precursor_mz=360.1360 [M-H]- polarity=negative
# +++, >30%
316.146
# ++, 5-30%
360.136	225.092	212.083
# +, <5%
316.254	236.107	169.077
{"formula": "C21H19N3O3", "neutral_losses": "CO2 (carbon dioxide) to 316.146", "name": "5-[benzyl(2-phenylethyl)carbamoyl]pyrazine-2-carboxylic acid", "smiles": "O=C(O)c1cnc(C(=O)N(CCc2ccccc2)Cc2ccccc2)cn1", "instrument": "Bruker timsTOF Pro 2", "collision_energy": "20 eV", "ccs": "197.0"}
